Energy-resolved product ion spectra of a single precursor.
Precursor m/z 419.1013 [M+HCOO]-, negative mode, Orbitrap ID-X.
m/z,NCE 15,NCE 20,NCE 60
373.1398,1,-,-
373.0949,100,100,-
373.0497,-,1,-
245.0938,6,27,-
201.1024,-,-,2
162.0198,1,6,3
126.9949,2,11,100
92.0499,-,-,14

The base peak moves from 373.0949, C19H18ClN2O4-, at the lowest energy to 126.9949, C6H4ClO-, at the highest.
fragments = 373.0949 C19H18ClN2O4-; 245.0938 C13H13N2O3-; 126.9949 C6H4ClO-; 92.0499 C6H6N-
formula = C19H19ClN2O4
smiles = O=C(O)c1cccc(NC(=O)N2CCC(Oc3ccccc3Cl)CC2)c1
